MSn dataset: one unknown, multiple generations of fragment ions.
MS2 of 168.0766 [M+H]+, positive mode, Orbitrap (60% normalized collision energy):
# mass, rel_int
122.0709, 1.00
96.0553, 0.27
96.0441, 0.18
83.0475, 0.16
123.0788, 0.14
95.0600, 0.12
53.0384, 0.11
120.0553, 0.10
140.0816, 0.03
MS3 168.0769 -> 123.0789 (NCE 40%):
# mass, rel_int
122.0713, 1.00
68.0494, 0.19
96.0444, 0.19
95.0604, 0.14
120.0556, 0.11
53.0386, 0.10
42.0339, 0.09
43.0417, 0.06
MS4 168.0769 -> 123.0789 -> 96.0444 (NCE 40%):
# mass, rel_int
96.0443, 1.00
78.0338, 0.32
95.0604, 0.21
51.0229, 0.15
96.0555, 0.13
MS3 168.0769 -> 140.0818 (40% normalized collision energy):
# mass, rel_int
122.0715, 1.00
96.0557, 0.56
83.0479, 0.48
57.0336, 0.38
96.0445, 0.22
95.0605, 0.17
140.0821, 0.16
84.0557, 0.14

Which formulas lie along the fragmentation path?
C7H10N3O2+ -(CHO2)-> C6H9N3+
C7H10N3O2+ -(CO)-> C6H10N3O+
Molecular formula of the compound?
C7H9N3O2
Any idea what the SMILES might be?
O=C(O)C1CCCc2ncnn21
